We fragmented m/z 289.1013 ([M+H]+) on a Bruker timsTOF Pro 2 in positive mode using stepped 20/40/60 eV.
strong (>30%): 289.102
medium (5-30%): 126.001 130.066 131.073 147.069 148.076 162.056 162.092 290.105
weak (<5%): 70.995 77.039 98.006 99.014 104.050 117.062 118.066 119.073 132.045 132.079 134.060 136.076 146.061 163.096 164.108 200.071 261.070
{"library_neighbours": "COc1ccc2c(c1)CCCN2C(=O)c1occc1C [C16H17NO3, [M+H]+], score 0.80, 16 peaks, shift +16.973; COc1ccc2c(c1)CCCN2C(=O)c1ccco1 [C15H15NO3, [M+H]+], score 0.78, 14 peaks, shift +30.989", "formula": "C15H16N2O2S", "fragments": "162.092 C10H12NO+, 162.056 C9H8NO2+, 148.076 C9H10NO+, 147.069 C9H9NO+, 132.045 C8H6NO+, 131.073 C9H9N+, 130.066 C9H8N+, 126.001 C5H4NOS+", "smiles": "COc1ccc2c(c1)CCCN2C(=O)c1scnc1C"}
